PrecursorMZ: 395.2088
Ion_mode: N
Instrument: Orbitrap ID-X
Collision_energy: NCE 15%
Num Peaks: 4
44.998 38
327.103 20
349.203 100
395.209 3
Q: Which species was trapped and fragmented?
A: [M+HCOO]-
Q: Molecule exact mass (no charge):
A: 350.2107
Q: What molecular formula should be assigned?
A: C21H26N4O
Q: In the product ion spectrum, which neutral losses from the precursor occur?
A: CH2O2 (formic acid from the adduct) to 349.203
Q: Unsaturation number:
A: 11
Q: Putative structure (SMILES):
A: O=C(NC1CCc2nc[nH]c2C1)NC1C2CCC1Cc1ccccc1C2
